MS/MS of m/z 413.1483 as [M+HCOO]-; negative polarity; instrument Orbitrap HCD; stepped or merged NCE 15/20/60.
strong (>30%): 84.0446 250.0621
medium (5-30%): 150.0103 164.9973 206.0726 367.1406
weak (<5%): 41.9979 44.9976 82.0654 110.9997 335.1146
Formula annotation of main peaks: 44.9976 CHO2-; 41.9979 CNO-. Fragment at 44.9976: CHO2-. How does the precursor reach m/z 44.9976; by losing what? C18H25ClN2O4. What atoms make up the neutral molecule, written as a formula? C18H25ClN2O4. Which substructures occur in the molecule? ester, amide, methoxy, benzene ring, aryl chloride. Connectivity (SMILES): COC(=O)CCCNC(=O)C(CC(C)C)NC(=O)c1ccc(Cl)cc1.
